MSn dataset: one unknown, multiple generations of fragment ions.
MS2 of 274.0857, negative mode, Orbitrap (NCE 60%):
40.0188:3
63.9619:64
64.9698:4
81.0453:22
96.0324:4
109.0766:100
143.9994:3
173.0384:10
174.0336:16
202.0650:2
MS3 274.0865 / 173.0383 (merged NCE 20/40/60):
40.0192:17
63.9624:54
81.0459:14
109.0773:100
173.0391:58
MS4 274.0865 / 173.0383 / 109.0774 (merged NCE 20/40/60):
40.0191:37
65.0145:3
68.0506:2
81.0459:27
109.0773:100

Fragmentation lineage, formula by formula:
C10H16N3O4S-, minus C4H7NO2 gives C6H9N2O2S-, minus O2S gives C6H9N2-
Which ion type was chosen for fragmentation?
[M-H]-
Molecular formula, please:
C10H17N3O4S
Please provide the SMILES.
CCn1cc(S(=O)(=O)N(C)C(C)C(=O)O)nc1C
Name:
(2S)-2-(N-methyl-1-ethyl-2-methyl-1H-imidazole-4-sulfonamido)propanoic acid
